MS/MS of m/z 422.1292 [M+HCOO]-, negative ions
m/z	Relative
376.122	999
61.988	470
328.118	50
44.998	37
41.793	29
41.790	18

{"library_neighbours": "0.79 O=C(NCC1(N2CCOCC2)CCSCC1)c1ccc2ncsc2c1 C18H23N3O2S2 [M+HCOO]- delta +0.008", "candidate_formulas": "C20H19N5OS (-0.1 ppm), C17H17F2N5O3 (+2.8 ppm), C22H20ClN3O (+4.0 ppm), C14H21ClF5N3O (+4.4 ppm), C25H16FN3 (-4.8 ppm); 50 CHNOPSFCl formulas within 5 ppm", "formula": "C20H19N5OS", "precursor_ion": "C21H20N5O3S-", "neutral_losses": "CH2O2 (formic acid from the adduct) to 376.122", "smiles": "CSc1nn(Cc2ccccc2)c(N)c1-c1nc(-c2cccc(C)c2)no1", "instrument": "Orbitrap ID-X", "collision_energy": "15% (normalized)"}
